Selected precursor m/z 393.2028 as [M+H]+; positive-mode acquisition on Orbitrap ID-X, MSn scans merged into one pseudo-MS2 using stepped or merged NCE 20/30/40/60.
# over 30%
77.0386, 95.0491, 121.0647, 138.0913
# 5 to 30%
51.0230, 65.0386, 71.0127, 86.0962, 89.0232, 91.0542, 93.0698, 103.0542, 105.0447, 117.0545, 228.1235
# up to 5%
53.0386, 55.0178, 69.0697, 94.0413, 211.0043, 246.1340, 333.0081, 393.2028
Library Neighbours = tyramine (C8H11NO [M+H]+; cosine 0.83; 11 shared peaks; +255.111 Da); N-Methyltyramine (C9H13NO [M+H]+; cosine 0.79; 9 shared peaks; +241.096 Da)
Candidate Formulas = C20H28N2O6 (+2.0 ppm), C14H29F4N4O2P (-2.3 ppm), C19H33ClO6 (-2.7 ppm), C10H26F2N8O6 (+3.0 ppm), C18H30F6S (-4.4 ppm); 49 CHNOPSFCl formulas within 5 ppm
Formula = C20H28N2O6
Fragments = 138.0913 C8H12NO+; 121.0647 C8H9O+; 95.0491 C6H7O+
Name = JPM-OEt
Smiles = CCOC(=O)C1OC1C(=O)NC(CC(C)C)C(=O)NCCc1ccc(O)cc1
